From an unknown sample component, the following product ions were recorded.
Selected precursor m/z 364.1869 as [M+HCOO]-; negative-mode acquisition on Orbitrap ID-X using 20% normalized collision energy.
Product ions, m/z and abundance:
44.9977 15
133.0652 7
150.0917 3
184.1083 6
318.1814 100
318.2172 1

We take [M+HCOO]-, so the intact neutral weighs 364.1869 - 44.9982 = 319.1887 Da.
My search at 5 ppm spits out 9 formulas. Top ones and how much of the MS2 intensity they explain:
C12H26ClN7O -0.1 ppm, 94%
C11H26N7O2P +0.4 ppm, 24%
C15H27F2N3S -2.1 ppm, 99%
C17H25N3O3 -2.8 ppm, 99%
C10H25N9OS -5.0 ppm, 99%
Tied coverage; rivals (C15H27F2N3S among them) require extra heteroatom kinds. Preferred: C17H25N3O3, -2.8 ppm, RDBE 7.
With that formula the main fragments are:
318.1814 C17H24N3O3-, loss of formic acid from the adduct (CH2O2)
184.1083 C8H14N3O2-, loss of C10H12O3
150.0917 C9H12NO-, loss of C9H14N2O4
133.0652 C9H9O-, loss of C9H17N3O4
So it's CC(=O)N1CCC(NC(=O)NC(C)Cc2ccc(O)cc2)CC1, which fits C17H25N3O3.
